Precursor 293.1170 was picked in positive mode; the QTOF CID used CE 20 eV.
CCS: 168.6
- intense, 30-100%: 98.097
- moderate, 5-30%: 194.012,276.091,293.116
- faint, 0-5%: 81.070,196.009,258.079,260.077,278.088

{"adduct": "[M+H]+", "candidate_formulas": "C19H16O3 (-0.8 ppm), C14H17ClN4O (+2.2 ppm), C13H22Cl2N2O (-4.1 ppm), C8H19ClF2N4O3 (-5.7 ppm), C12H21FN2OS2 (+6.1 ppm); 40 CHNOPSFCl formulas within 10 ppm", "formula": "C14H17ClN4O", "fragments": "276.091 C14H15ClN3O+; 258.079 C14H13ClN3+; 194.012 C8H5ClN3O+; 98.097 C6H12N+", "smiles": "NC1(C(=O)Nc2n[nH]c3c(Cl)cccc23)CCCCC1"}
